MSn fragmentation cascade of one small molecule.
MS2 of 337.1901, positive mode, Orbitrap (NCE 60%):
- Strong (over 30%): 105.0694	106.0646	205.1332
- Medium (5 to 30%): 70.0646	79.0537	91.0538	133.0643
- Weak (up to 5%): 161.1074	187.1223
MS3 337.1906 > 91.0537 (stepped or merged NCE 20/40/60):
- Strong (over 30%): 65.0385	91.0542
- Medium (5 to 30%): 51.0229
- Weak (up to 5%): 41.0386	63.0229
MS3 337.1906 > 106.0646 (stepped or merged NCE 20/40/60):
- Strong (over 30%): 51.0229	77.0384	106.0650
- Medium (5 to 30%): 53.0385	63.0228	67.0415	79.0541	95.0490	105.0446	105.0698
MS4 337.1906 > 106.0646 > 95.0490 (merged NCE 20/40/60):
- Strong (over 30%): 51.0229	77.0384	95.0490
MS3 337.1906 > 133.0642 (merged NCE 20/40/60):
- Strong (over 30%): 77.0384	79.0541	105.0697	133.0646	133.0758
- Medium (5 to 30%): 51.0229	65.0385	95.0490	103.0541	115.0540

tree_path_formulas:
C21H25N2O2+ -(C14H18N2O2)-> C7H7+
C21H25N2O2+ -(C14H17NO2)-> C7H8N+
C21H25N2O2+ -(C12H16N2O)-> C9H9O+
Note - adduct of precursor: [M+H]+. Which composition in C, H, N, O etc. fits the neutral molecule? C21H24N2O2. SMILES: Cc1cc(NC(=O)CCc2ccccc2)ccc1N1CCCCC1=O.
